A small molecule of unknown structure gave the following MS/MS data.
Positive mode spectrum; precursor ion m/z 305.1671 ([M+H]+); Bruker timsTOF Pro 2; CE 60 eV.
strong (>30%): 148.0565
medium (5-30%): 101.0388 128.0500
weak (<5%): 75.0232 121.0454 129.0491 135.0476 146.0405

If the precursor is [M+H]+, then M = 305.1671 - 1.0073 = 304.1598 Da.
Candidates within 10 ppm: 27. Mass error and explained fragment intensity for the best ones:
C8H23F2N6O2P +3.3 ppm, 86%
C17H21FN2O2 +3.7 ppm, 98%
C12H24N4O3S +9.6 ppm, 80%
Going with C17H21FN2O2 here - most fragments fit it, +3.7 ppm off, RDBE 8.
Product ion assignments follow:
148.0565 C9H7FN+, loss of C8H15NO2
146.0405 C9H5FN+, loss of C8H17NO2
128.0500 C9H6N+, loss of C8H16FNO2
101.0388 C8H5+, loss of C9H17FN2O2
Cleaved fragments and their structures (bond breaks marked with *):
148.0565 *Cc1c[nH]c2cc(F)ccc12
146.0405 *Cc1c[nH]c2cc(F)ccc12
128.0500 *Cc1c[nH]c2cc(*)ccc12
Structure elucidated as CC(C)OC1CC(NC(=O)Cc2c[nH]c3cc(F)ccc23)C1; its formula is C17H21FN2O2.
